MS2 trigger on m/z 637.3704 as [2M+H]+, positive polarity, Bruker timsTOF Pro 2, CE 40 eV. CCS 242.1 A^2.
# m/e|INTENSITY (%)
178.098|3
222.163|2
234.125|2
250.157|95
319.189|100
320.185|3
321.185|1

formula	C15H22N6O2
fragments	319.189 C15H23N6O2+; 250.157 C13H20N3O2+
smiles	Cn1c(CN2CCCCC2Cn2cncn2)cc(=O)n(C)c1=O
